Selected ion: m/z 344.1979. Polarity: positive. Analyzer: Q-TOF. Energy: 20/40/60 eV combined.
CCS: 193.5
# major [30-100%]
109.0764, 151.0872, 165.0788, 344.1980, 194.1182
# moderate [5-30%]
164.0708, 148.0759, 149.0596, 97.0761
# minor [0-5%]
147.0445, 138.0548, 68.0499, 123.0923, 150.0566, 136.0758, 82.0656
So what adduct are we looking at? [M+H]+
Q: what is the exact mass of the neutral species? 343.1896
Elemental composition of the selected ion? C19H26N3O3+
Product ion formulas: 165.0788 C9H11NO2+, 151.0872 C8H11N2O+, 109.0764 C6H9N2+
m/z 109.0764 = C6H9N2+
Identify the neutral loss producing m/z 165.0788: C10H15N2O
Write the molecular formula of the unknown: C19H25N3O3
IHD? 9
What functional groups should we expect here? amide, benzene ring, pyrazole
Structure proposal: CCOc1cc2c(cc1NC(=O)CCc1cn(C)nc1C)OC(C)C2
